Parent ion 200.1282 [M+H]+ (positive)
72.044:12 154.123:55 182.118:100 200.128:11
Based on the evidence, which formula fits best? C10H17NO3. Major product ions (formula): 182.118 C10H16NO2+, 154.123 C9H16NO+, 72.044 C3H6NO+. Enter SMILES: CN(C)C(=O)C1CCC(C(=O)O)CC1. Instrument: Orbitrap ID-X. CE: 20% (normalized).
